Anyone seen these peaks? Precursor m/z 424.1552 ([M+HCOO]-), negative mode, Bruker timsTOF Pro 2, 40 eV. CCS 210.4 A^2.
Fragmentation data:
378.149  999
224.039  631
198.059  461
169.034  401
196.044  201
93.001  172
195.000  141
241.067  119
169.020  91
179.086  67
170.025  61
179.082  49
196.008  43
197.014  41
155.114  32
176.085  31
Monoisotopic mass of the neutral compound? 379.1566
Interpreted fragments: 378.149 C18H24N3O4S-; 224.039 C10H10NO3S-; 198.059 C9H12NO2S-
Composition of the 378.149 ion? C18H24N3O4S-
Top-ranked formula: C18H25N3O4S
Which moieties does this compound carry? lactam, urea, benzene ring
Structure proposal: CCS(=O)(=O)c1cccc(CNC(=O)NC2CCN(C3CCC3)C2=O)c1
Library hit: 3-(1-cyclobutyl-2-oxopyrrolidin-3-yl)-1-{[3-(ethanesulfonyl)phenyl]methyl}urea
